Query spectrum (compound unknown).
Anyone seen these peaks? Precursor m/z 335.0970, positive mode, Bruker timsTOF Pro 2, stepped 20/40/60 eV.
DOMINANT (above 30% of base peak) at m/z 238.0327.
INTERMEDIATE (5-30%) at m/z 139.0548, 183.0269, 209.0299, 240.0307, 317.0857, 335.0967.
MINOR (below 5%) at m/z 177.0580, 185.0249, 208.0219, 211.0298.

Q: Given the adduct [M+H]+, what is the neutral mass? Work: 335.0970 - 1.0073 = 334.0897 Da.
Note: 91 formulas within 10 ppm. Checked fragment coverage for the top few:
C8H23N4O4PS2 -0.3 ppm, 97%
C15H15FN4O2S -0.8 ppm, 100%
C7H17ClF2N8OS -1.6 ppm, 99%
C18H14N4OS +2.7 ppm, 100%
Tie-break: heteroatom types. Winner C18H14N4OS (+2.7 ppm, RDBE 14); runner-up C15H15FN4O2S needs more element kinds.
Interpreting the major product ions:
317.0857 C18H13N4S+, loss of water (H2O)
238.0327 C14H8NOS+, loss of C4H7N3
209.0299 C13H7NS+, loss of C5H8N3O
183.0269 C12H7S+, loss of C6H8N4O
Rough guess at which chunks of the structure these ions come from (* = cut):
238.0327 *C(=O)c1ccccc1Sc1ccccc1C#N
209.0299 *c1ccccc1Sc1ccccc1C#N
183.0269 *c1ccccc1Sc1ccccc1*
The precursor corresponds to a C18H14N4OS species with structure Cn1ccc(NC(=O)c2ccccc2Sc2ccccc2C#N)n1.
